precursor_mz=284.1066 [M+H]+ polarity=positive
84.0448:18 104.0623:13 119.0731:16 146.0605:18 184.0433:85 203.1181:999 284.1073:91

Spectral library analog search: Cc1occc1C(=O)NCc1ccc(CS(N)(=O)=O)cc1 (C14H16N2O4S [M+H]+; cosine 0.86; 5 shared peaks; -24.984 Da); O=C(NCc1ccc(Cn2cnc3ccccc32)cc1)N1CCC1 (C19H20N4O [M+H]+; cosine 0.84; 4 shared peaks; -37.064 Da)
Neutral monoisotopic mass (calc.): 283.0991
Which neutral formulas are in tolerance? C12H17N3O3S (+0.9 ppm), C20H13NO (-1.4 ppm), C9H18FN3O4S (-3.1 ppm), C12H20ClF2NS (+7.1 ppm), C12H17F4NS (-8.7 ppm); 31 CHNOPSFCl formulas within 10 ppm
Molecular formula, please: C12H17N3O3S
Which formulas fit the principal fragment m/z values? 203.1181 C12H15N2O+; 184.0433 C8H10NO2S+
Rings/DBs: 6
Proposed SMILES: NS(=O)(=O)Cc1ccc(CNC(=O)N2CCC2)cc1
Which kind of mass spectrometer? Bruker timsTOF Pro 2
CE: 20 eV
CCS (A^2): 165.2
